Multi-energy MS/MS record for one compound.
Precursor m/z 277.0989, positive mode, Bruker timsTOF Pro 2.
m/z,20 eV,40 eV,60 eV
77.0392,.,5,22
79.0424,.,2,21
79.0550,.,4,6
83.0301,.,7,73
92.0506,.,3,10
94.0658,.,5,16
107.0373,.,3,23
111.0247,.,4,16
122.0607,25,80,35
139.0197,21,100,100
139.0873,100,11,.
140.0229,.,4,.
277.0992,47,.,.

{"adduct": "[M+H]+", "formula": "C14H13FN2O3", "smiles": "COc1cccc(CNC(=O)c2c(O)cccc2F)n1", "name": "2-fluoro-6-hydroxy-N-[(6-methoxypyridin-2-yl)methyl]benzamide"}
